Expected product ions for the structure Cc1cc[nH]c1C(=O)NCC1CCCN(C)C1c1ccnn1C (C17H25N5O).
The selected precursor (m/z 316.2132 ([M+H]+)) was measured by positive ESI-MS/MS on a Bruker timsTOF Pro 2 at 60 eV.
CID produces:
abundant: [95.0629; 108.0448; 110.0970]
less abundant: [80.0500; 82.0655; 83.0608; 94.0653; 96.0809; 109.0763; 119.0605; 121.0763; 133.0773; 135.0916; 149.1077; 161.1076]
